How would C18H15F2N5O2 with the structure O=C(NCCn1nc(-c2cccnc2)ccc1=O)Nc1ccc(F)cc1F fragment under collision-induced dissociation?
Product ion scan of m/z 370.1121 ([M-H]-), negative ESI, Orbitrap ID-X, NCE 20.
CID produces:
197.0538:56 172.0519:999 171.0377:90 128.0318:321 41.9982:373
